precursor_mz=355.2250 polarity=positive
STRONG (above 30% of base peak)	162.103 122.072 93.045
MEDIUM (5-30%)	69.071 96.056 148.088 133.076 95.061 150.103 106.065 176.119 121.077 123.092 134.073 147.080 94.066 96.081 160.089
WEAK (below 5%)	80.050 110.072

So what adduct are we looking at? [M+H]+. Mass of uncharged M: 354.2168. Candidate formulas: C11H28ClFN10 (+1.8 ppm), C19H26N6O (+2.6 ppm), C16H30N6OS (-6.9 ppm), C20H31FO4 (-8.2 ppm), C12H31N6O4P (+9.3 ppm); 33 CHNOPSFCl formulas within 10 ppm. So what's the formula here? C19H26N6O. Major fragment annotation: 162.103 C9H12N3+, 122.072 C6H8N3+, 93.045 C5H5N2+. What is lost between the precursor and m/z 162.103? C10H15N3O. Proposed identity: N-{3-[1-(6-methylpyrazin-2-yl)piperidin-3-yl]-1H-pyrazol-4-yl}cyclopentanecarboxamide. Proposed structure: Cc1cncc(N2CCCC(c3n[nH]cc3NC(=O)C3CCCC3)C2)n1. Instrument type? Bruker timsTOF Pro 2. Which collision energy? 60 eV. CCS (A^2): 186.8.
